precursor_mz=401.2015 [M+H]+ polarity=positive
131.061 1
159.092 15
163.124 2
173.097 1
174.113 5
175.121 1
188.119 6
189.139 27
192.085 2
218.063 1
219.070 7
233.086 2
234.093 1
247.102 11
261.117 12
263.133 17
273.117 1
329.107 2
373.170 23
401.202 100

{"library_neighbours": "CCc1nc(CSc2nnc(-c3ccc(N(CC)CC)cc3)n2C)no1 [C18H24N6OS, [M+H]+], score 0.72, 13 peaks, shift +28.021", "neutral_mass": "400.1933", "formula": "C21H28N4O2S", "neutral_losses": "C2H4 (ethylene) to 373.170", "groups": "lactone, aniline nitrogen, thioether, benzene ring", "smiles": "c1cc(N(CC)CC)ccc1-c1nnc(SCC2CC3(CCC3)C(=O)O2)n1C", "instrument": "Bruker timsTOF Pro 2", "collision_energy": "20/40/60 eV combined", "ccs": "201.0"}
